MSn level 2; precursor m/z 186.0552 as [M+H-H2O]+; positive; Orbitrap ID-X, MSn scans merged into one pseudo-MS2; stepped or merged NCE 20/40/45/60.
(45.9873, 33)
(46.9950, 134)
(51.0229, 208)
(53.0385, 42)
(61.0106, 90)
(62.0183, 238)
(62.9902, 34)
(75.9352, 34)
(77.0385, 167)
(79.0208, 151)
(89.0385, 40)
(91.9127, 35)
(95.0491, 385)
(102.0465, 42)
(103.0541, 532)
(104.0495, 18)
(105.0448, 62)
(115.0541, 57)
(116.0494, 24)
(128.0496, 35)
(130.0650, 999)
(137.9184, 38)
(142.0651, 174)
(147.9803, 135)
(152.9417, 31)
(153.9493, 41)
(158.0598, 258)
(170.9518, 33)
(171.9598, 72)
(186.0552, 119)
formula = C11H9NO3
fragments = 158.0598 C10H8NO+; 142.0651 C10H8N+; 130.0650 C9H8N+; 128.0496 C9H6N+; 77.0385 C6H5+
neutral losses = CO (carbon monoxide) to 158.0598, CO2 (carbon dioxide) to 142.0651
smiles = Cc1cccc2c(=O)c(C(=O)O)c[nH]c12
